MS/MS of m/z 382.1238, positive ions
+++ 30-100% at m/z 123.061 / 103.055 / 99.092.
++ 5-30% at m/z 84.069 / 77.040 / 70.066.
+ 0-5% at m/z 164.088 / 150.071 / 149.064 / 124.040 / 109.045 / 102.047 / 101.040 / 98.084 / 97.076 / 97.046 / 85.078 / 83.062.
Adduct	[M+H]+
Neutral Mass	381.1159
Formula	C17H20FN3O4S
Diagnostic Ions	109.045 = fluorobenzyl
Name	5-({4-[2-(2-fluorophenyl)ethyl]piperazin-1-yl}sulfonyl)furan-2-carboxamide
Smiles	S(=O)(=O)(c1ccc(C(N)=O)o1)N1CCN(CCc2ccccc2F)CC1
Instrument	Bruker timsTOF Pro 2
Collision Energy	60 eV
Ccs	182.3
